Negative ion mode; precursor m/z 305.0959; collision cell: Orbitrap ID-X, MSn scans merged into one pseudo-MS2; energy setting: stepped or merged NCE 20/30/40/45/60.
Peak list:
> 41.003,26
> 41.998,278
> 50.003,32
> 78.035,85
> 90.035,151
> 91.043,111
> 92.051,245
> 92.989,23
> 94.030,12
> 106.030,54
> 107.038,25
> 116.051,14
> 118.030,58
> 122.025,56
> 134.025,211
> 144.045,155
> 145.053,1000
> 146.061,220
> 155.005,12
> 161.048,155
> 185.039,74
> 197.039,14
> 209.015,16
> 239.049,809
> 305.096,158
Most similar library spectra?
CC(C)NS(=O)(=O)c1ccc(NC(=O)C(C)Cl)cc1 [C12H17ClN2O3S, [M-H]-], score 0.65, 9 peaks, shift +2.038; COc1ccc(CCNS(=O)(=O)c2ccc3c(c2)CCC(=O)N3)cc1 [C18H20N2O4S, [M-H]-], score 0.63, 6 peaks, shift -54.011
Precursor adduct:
[M-H]-
What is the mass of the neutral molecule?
306.1038
Deduce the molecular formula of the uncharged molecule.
C15H18N2O3S
PRECURSOR_FORMULA:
C15H17N2O3S-
Write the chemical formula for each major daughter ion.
239.049 C10H11N2O3S-; 146.061 C9H8NO-; 145.053 C9H7NO-; 92.051 C6H6N-; 41.998 CNO-
Any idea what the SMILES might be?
N(C)S(=O)(=O)c1ccc(NC(=O)C2CC3C=CC2C3)cc1
